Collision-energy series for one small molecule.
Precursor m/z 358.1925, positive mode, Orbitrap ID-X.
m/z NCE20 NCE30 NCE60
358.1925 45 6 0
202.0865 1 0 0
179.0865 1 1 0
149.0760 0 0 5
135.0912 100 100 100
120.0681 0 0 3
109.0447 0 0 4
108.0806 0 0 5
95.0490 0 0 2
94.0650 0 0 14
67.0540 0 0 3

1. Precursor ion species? [M+H]+
2. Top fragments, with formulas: 135.0912 C8H11N2+, 94.0650 C6H8N+
3. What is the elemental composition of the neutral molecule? C20H24FN3O2
4. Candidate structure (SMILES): Cn1cc2c(n1)CCCC2NC(=O)C1(c2cccc(F)c2)CCOCC1
